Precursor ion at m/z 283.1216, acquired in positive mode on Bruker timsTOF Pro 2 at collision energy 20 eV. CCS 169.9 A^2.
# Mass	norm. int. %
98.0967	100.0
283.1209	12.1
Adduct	[M+H]+
Candidate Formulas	C14H19ClN2O2 (+2.9 ppm), C7H16ClFN8O (+8.4 ppm), C9H17ClF2N6 (-9.9 ppm); 28 CHNOPSFCl formulas within 10 ppm
Formula	C14H19ClN2O2
Precursor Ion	C14H20ClN2O2+
Fragments	98.0967 C6H12N+
Smiles	COc1ccc(Cl)cc1NC(=O)C(C)N1CCCC1
